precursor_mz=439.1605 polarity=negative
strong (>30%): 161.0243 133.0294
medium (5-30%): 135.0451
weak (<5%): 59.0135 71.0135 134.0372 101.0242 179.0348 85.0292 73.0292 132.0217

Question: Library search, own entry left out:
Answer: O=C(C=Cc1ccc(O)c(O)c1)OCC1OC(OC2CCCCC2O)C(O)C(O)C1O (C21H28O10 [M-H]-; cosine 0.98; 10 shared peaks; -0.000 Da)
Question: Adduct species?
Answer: [M-H]-
Question: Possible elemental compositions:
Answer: C21H28O10 (-1.1 ppm), C26H30ClO2P (+1.3 ppm), C13H20F4N10O3 (+5.0 ppm); 106 CHNOPSFCl formulas within 5 ppm
Question: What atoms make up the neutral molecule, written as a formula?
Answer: C21H28O10
Question: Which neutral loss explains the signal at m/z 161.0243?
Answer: C12H22O7
Question: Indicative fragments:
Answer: 59.0135 = acetate or sugar cross-ring ion
Question: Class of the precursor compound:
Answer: Hydroxycinnamic acids and derivatives
Question: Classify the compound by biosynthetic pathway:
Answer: Shikimates and Phenylpropanoids; Phenylpropanoids (C6-C3); Cinnamic acids and derivatives
Question: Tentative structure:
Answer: O=C(C=Cc1ccc(O)c(O)c1)OC1C(OC2CCCCC2O)OC(CO)C(O)C1O
Question: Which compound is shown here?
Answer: Grandidentoside
Question: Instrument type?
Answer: Orbitrap ID-X
Question: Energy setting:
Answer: NCE 60%
